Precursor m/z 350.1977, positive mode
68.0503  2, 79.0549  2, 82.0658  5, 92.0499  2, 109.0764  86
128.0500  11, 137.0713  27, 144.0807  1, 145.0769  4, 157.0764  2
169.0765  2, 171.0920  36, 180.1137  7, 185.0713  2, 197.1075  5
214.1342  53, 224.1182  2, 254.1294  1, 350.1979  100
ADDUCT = [M+H]+
FORMULA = C20H23N5O
FRAGMENTS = 214.1342 C13H16N3+, 197.1075 C13H13N2+, 180.1137 C9H14N3O+, 171.0920 C11H11N2+, 137.0713 C7H9N2O+, 128.0500 C9H6N+, 109.0764 C6H9N2+, 82.0658 C5H8N+
SMILES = Cc1cc(C)n(CC(=O)N2CCN(c3ccc4ccccc4n3)CC2)n1
INSTRUMENT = Bruker timsTOF Pro 2
COLLISION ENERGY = 20/40/60 eV combined
CCS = 176.6
